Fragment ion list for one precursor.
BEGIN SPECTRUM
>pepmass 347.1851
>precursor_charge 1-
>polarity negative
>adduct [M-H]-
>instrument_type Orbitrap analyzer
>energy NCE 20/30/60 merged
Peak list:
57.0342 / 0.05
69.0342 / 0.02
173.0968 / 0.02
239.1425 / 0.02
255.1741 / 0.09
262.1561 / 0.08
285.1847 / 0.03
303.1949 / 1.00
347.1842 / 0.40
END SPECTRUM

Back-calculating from [M-H]-, 347.1851 + 1.0073 yields a neutral mass of 348.1924 Da.
Q: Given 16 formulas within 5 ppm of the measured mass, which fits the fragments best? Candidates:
C14H29N4O4P -0.8 ppm, 22%
C15H29ClN4O3 -1.3 ppm, 96%
C10H26F2N6O5 -2.6 ppm, 91%
C18H30F2O2S -3.1 ppm, 88%
C20H28O5 -3.7 ppm, 98%
Preferred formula C20H28O5 -- -3.7 ppm, RDBE 7, strongest fragment support.
Fragment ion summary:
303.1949 C19H27O3-, loss of carbon dioxide (CO2)
262.1561 C16H22O3-, loss of C4H5O2
255.1741 C18H23O-, loss of C2H4O4
57.0342 C3H5O-, loss of C17H22O4
Substructure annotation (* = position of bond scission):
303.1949 *CC=C(*)C(=O)CC1C(=C)CCC2C(C)(CO)C(O)CCC12C
262.1561 *CCC1(C)C(*)CCC(=C)C1CC(=O)C1=CCOC1=O
Final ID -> C=C1CCC2C(C)(CO)C(O)CCC2(C)C1CC(=O)C1=CCOC1=O | C20H28O5
Configuration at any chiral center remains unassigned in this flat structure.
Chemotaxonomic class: Prenol lipids / Terpene lactones
